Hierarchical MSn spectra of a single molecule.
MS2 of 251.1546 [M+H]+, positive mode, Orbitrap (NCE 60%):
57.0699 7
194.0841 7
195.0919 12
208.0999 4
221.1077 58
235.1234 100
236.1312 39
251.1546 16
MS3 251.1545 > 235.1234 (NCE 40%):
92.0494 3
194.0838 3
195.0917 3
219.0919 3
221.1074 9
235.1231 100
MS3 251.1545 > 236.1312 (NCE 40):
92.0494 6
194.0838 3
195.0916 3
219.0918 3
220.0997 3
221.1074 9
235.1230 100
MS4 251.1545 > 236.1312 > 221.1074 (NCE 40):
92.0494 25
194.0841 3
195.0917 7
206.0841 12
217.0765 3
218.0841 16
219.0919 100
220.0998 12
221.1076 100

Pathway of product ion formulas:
C17H19N2+ -(CH4)-> C16H15N2+
C17H19N2+ -(CH3)-> C16H16N2+ -(CH3)-> C15H13N2+
FORMULA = C17H18N2
CLASS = Benzimidazoles / Phenylbenzimidazoles
SMILES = CC(C)(C)c1ccc(-c2nc3ccccc3[nH]2)cc1
